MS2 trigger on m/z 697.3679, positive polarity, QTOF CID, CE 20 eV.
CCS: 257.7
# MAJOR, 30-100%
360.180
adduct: [2M+Na]+
formula: C18H27NO5
